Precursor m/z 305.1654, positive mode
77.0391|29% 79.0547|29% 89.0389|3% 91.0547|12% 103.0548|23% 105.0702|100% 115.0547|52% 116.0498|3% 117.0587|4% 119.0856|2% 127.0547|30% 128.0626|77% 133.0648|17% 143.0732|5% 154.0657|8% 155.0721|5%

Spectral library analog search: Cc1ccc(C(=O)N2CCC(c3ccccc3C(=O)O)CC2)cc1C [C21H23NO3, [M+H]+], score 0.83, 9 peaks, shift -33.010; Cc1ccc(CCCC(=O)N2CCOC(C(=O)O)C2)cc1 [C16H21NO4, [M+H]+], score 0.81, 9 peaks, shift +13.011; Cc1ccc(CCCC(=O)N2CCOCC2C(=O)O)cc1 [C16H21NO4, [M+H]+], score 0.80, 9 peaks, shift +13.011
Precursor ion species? [M+H]+
Which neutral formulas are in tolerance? C20H20N2O (+1.8 ppm), C19H25ClO (-4.2 ppm), C16H26ClFO2 (-7.9 ppm), C17H24N2OS (-9.2 ppm); 26 CHNOPSFCl formulas within 10 ppm
Chemical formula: C20H20N2O
What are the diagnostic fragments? 91.0547 = benzyl/tropylium, 77.0391 = phenyl
Can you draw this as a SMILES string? Cc1cccc(C(=O)N2CC(C#N)C(c3ccccc3)C2)c1C
Which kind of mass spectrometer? Bruker timsTOF Pro 2
CE: 60 eV
Collision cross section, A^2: 176.6
